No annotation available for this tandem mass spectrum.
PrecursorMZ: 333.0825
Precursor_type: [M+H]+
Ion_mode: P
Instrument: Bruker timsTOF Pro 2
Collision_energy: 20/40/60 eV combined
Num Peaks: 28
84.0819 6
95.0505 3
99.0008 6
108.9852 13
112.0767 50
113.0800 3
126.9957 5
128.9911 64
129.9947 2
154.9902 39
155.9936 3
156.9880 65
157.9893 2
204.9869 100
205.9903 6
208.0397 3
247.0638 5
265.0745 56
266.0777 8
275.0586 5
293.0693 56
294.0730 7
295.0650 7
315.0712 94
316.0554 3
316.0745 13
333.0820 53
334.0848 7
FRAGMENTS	315.0712 C14H14ClF2N2O2+; 293.0693 C14H14ClN2O3+; 275.0586 C14H12ClN2O2+; 247.0638 C13H12ClN2O+; 204.9869 C8H4ClF2O2+; 112.0767 C6H10NO+; 84.0819 C5H10N+
NEUTRAL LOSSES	H2O (water) to 315.0712
FORMULA	C14H15ClF2N2O3
SMILES	O=C1CCCC(CNC(=O)c2cc(Cl)ccc2OC(F)F)N1
